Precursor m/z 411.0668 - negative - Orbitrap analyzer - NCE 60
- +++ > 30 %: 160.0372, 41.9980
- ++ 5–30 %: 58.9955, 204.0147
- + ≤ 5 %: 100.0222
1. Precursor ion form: [M+HCOO]-
2. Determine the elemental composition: C14H17F3N2O2S2
3. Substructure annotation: alcohol, urea, thioether, benzene ring, trifluoromethyl
4. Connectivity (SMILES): O=C(NCC1(O)CSCCSC1)Nc1ccc(C(F)(F)F)cc1
